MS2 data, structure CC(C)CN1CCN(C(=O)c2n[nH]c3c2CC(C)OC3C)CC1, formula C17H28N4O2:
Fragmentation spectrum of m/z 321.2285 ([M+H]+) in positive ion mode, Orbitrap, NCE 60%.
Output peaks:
44.050 8 C2H6N+
67.018 43 C4H3O+
87.092 8 C4H11N2+
120.081 10 C8H10N+
134.071 25 C7H8N3+
135.055 100 C7H7N2O+
143.154 12 C8H19N2+
153.066 92 C7H9N2O2+
178.098 64 C9H12N3O+
204.113 13 C11H14N3O+
222.124 24 C11H16N3O2+
